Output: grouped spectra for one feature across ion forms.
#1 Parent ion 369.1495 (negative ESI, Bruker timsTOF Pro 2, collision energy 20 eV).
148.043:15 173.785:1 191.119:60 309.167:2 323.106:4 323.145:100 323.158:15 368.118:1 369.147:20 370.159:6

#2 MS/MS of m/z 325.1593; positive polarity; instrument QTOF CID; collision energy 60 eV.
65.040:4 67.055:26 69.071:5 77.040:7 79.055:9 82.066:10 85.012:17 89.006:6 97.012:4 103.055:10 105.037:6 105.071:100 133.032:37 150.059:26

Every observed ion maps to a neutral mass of 324.1513 from 369.1495 as [M+HCOO]-, 324.1520 from 325.1593 as [M+H]+.
Formula: C16H24N2O3S
Fragments: from the [M+HCOO]- precursor, 323.145 C16H23N2O3S-, 191.119 C11H15N2O-, 148.043 C5H10NO2S-
Smiles: Cc1cccc(C(C)CNC(=O)NCC2CCCS2(=O)=O)c1
